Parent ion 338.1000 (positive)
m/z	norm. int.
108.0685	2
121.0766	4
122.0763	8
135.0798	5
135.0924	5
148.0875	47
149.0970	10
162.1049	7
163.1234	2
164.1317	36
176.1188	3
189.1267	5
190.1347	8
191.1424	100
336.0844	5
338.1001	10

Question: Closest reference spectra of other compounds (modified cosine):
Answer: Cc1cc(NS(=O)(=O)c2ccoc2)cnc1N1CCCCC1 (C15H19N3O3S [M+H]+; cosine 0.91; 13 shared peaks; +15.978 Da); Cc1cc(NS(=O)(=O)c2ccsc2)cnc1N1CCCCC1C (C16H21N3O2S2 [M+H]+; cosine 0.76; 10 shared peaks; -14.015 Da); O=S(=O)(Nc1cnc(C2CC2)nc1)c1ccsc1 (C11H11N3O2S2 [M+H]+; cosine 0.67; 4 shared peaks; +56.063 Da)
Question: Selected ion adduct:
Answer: [M+H]+
Question: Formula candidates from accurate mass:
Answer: C10H22F2NO5PS (+0.9 ppm), C13H24NO3PS2 (-2.4 ppm), C15H19N3O2S2 (+2.5 ppm), C8H22ClFN5O2PS (+6.8 ppm); 82 CHNOPSFCl formulas within 10 ppm
Question: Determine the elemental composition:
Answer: C15H19N3O2S2
Question: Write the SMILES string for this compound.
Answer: Cc1cc(NS(=O)(=O)c2ccsc2)cnc1N1CCCCC1
Question: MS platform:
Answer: Bruker timsTOF Pro 2
Question: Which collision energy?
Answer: 40 eV
Question: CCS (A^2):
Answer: 181.1
